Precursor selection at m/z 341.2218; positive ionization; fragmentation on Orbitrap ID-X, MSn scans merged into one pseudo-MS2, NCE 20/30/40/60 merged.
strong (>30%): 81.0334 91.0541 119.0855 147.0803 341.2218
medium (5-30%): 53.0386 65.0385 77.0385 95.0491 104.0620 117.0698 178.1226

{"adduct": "[M+H]+", "neutral_mass": "340.2151", "precursor_ion": "C21H29N2O2+", "fragments": "147.0803 C10H11O+; 119.0855 C9H11+; 117.0698 C9H9+; 104.0620 C8H8+; 91.0541 C7H7+; 81.0334 C5H5O+; 77.0385 C6H5+; 65.0385 C5H5+", "diagnostic_ions": "77.0385 = phenyl", "formula": "C21H28N2O2", "rdbe": "9", "groups": "amide, tertiary amine, benzene ring, piperidine, furan", "smiles": "Cc1cc(C)c(C(=O)NCC2CCN(Cc3ccco3)CC2)c(C)c1"}
